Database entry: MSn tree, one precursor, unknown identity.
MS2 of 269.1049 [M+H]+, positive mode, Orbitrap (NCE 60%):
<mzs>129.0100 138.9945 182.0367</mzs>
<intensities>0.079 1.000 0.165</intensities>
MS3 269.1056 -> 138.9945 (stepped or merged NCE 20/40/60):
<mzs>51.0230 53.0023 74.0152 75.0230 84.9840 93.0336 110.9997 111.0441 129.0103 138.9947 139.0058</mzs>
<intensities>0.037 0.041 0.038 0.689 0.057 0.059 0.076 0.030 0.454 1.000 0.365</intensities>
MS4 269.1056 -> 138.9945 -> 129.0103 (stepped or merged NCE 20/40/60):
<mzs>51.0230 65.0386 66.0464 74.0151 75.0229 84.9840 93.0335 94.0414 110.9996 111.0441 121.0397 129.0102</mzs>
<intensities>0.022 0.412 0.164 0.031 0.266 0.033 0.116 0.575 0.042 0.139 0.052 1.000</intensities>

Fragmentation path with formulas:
C13H18ClN2O2+ -(C6H14N2O)-> C7H4ClO+
What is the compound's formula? C13H17ClN2O2
What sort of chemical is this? Benzoic acids and derivatives
Translate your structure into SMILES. O=C(NCCN1CCOCC1)c1ccc(Cl)cc1
Compound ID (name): moclobemide
